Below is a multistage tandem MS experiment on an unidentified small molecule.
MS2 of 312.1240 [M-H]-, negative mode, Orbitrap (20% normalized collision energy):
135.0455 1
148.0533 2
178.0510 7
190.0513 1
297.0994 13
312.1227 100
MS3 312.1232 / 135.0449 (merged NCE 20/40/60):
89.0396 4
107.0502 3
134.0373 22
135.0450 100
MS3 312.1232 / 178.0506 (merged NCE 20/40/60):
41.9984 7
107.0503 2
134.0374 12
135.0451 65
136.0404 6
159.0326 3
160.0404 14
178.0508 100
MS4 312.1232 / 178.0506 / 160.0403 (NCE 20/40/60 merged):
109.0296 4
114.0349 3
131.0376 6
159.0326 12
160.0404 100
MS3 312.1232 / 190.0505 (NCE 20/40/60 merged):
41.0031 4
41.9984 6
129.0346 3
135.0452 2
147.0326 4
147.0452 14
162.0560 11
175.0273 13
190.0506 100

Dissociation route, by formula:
C18H18NO4-, minus C10H11NO2 gives C8H7O2-
C18H18NO4-, minus C9H10O gives C9H8NO3-, minus H2O gives C9H6NO2-
C18H18NO4-, minus C8H10O gives C10H8NO3-
Formula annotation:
C18H19NO4
Name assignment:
N-trans-Feruloyltyramine
Inferred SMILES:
COc1cc(C=CC(=O)NCCc2ccc(O)cc2)ccc1O
